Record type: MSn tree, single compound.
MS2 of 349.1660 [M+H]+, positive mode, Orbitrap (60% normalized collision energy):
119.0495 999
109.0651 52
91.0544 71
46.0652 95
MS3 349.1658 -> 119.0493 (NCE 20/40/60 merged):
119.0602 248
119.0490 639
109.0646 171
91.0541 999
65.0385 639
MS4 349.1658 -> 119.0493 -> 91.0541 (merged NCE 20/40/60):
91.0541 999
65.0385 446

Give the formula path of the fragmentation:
C20H21N4O2+ -(C12H14N4O)-> C8H7O+ -(CO)-> C7H7+
FORMULA	C20H20N4O2
NAME	N,N-dimethyl-5-[(4-methylbenzoyl)amino]-1-phenyl-1H-pyrazole-4-carboxamide
SMILES	Cc1ccc(C(=O)Nc2c(C(=O)N(C)C)cnn2-c2ccccc2)cc1
